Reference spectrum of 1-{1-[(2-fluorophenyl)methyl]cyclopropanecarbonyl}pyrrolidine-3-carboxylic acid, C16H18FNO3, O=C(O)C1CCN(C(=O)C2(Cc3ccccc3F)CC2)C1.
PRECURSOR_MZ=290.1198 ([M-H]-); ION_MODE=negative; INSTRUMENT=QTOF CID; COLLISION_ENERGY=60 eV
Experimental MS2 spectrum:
Intense, 30-100% at m/z 116.051, 144.046, 157.053.
Moderate, 5-30% at m/z 75.024, 142.066, 143.049, 170.061, 172.078.
